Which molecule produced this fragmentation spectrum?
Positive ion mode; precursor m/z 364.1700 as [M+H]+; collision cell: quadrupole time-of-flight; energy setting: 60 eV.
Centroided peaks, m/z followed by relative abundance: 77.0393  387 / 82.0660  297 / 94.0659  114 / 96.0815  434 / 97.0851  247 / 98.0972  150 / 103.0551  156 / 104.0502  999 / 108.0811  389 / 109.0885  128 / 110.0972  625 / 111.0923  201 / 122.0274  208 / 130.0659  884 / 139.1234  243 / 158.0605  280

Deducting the [M+H]+ adduct from the precursor gives 364.1700 - 1.0073 = 363.1627 Da.
10 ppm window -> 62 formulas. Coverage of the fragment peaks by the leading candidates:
C18H23ClFN5 +0.3 ppm, 96%
C16H19F2N7O +2.2 ppm, 96%
C18H25N3O3S +2.9 ppm, 96%
C19H18FN7 +5.4 ppm, 91%
Explained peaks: C18H25N3O3S ties C18H23ClFN5. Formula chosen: C18H25N3O3S (+2.9 ppm, RDBE 8).
Main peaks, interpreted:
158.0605 C10H8NO+, loss of C8H18N2O2S
139.1234 C8H15N2+, loss of C10H11NO3S
130.0659 C9H8N+, loss of C9H18N2O3S
122.0274 C3H8NO2S+, loss of C15H18N2O
110.0972 C7H12N+, loss of C11H14N2O3S
108.0811 C7H10N+, loss of C11H16N2O3S
96.0815 C6H10N+, loss of C12H16N2O3S
82.0660 C5H8N+, loss of C13H18N2O3S
77.0393 C6H5+, loss of C12H21N3O3S; phenyl
Fragmentation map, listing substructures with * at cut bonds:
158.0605 *Cc1cc(-c2ccccc2)no1
139.1234 *CN1CCCC(CN(*)C)C1
122.0274 *CN(C)S(C)(=O)=O
110.0972 *CC1CCCN(C*)C1
Record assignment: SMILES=CN(CC1CCCN(Cc2cc(-c3ccccc3)no2)C1)S(C)(=O)=O; formula=C18H25N3O3S
